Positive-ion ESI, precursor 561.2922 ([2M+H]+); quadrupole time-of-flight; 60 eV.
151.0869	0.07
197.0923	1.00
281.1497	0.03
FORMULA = C14H20N2O4
PRECURSOR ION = C28H41N4O8+
SMILES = CCCCC(=O)N1CCC(c2cc(C(=O)O)on2)CC1
